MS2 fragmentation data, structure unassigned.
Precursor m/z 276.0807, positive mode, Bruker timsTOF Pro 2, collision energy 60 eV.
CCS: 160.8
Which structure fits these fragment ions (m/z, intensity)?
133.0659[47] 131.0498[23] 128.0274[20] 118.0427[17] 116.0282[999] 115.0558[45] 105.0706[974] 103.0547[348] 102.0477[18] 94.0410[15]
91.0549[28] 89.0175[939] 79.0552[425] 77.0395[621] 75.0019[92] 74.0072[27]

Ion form [M+H]+; neutral M computed as 276.0807 - 1.0073 = 275.0734.
formula_candidates=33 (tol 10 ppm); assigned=C13H13N3O2S; error=+2.1 ppm; rdbe=9
Observed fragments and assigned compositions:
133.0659 C9H9O+, loss of C4H5N3OS
116.0282 C3H6N3S+, loss of C10H8O2
115.0558 C9H7+, loss of C4H7N3O2S
105.0706 C8H9+, loss of C5H5N3O2S
103.0547 C8H7+, loss of C5H7N3O2S
79.0552 C6H7+, loss of C7H7N3O2S
77.0395 C6H5+, loss of C7H9N3O2S; phenyl
On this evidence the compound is N-(3-methyl-1,2,4-thiadiazol-5-yl)-3,4-dihydro-2H-1-benzopyran-3-carboxamide (C13H13N3O2S), SMILES c12ccccc1OCC(C(=O)Nc1nc(C)ns1)C2.
Note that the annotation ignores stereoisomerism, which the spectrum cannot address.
